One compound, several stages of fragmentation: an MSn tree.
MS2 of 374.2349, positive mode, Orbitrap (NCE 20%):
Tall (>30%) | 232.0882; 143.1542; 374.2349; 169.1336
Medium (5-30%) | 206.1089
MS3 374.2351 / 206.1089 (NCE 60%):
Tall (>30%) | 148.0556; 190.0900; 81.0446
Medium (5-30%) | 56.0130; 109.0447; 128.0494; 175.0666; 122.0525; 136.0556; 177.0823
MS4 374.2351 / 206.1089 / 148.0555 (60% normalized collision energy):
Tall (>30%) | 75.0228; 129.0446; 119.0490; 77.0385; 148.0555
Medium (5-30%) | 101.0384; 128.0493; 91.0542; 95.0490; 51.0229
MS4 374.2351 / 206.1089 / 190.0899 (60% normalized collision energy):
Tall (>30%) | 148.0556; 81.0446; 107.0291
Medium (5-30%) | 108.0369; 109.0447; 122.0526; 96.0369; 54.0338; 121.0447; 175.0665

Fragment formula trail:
C20H29FN5O+, minus C9H16N2O gives C11H13FN3+, minus C2H6N2 gives C9H7FN+
C20H29FN5O+, minus C9H16N2O gives C11H13FN3+, minus H2N gives C11H11FN2+
1. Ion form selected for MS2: [M+H]+
2. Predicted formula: C20H28FN5O
3. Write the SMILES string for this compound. CCCN1CCC(CNC(=O)NCc2ccc(-n3ccnc3C)c(F)c2)C1
